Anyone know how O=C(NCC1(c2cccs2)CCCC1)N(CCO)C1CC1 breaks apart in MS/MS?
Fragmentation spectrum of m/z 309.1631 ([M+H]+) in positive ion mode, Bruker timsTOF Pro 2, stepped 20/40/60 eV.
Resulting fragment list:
84.0810 17
97.0108 16
102.0918 100
128.0713 8
165.0741 4
309.1635 8
Ion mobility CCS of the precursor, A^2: 170.7
